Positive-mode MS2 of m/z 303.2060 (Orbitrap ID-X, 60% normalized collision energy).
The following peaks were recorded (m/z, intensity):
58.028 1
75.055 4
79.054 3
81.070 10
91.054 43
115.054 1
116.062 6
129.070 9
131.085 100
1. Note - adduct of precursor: [M+H]+
2. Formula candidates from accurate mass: C13H26F4N2O (+2.0 ppm), C18H26N2O2 (-2.3 ppm), C11H26N8S (-4.6 ppm); 6 CHNOPSFCl formulas within 5 ppm
3. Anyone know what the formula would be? C18H26N2O2
4. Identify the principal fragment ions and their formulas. 131.085 C10H11+; 129.070 C10H9+; 116.062 C9H8+; 91.054 C7H7+; 81.070 C6H9+
5. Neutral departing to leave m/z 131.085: C8H16N2O2
6. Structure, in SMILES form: CN(C(=O)NC1CCC(O)CC1)C1CCc2ccccc2C1
7. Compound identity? 3-methyl-1-[(1r,4r)-4-hydroxycyclohexyl]-3-(1,2,3,4-tetrahydronaphthalen-2-yl)urea
